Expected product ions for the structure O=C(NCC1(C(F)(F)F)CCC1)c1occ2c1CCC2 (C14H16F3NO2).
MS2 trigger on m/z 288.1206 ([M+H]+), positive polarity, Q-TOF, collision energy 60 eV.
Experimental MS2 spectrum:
77.0395:59 79.0550:10 95.0298:6 97.0458:18 107.0498:4 135.0447:100
CCS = 160.1
